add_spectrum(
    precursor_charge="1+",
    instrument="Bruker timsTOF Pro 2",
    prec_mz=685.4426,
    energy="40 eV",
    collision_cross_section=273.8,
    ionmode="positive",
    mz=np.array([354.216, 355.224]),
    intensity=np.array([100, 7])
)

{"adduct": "[2M+Na]+", "neutral_mass": "331.2260", "formula": "C19H29N3O2"}
